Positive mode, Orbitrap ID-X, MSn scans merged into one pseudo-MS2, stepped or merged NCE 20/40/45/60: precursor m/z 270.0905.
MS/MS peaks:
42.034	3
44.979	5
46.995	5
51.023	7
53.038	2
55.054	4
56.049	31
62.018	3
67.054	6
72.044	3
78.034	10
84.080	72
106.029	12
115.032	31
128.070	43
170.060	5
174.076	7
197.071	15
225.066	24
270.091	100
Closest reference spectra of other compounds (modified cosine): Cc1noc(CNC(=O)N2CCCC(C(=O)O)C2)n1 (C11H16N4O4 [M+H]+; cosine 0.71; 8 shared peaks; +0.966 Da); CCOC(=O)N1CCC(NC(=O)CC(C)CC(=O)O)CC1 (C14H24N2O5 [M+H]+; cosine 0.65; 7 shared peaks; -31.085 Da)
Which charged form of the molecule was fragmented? [M+H]+
Anyone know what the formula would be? C11H15N3O3S
Fragment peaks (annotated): 128.070 C6H10NO2+, 115.032 C4H7N2S+, 84.080 C5H10N+, 78.034 C5H4N+, 56.049 C3H6N+
Can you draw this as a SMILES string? CCc1nnsc1C(=O)N1CCCC(C(=O)O)C1
